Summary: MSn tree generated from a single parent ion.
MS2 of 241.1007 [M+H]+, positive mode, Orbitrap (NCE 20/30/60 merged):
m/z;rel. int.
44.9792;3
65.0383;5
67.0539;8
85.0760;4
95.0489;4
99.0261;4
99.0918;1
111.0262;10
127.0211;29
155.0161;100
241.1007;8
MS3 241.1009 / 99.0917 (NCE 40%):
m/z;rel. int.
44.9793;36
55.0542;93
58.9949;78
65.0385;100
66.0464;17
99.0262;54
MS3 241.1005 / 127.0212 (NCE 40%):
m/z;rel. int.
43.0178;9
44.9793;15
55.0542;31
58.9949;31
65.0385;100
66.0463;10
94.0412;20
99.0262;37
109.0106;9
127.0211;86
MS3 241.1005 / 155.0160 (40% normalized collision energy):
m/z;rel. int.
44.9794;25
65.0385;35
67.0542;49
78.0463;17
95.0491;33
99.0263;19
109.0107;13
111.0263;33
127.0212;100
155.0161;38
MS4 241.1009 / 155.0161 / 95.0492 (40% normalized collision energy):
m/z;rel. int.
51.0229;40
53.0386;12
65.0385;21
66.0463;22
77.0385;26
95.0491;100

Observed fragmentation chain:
C11H17N2O2S+, minus C6H6O2S gives C5H11N2+
C11H17N2O2S+, minus C5H10N2O gives C6H7OS+
C11H17N2O2S+, minus C4H10N2 gives C7H7O2S+, minus COS gives C6H7O+
What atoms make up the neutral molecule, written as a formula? C11H16N2O2S. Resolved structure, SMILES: N1CCN(Cc2sc(C(=O)O)cc2C)CC1.
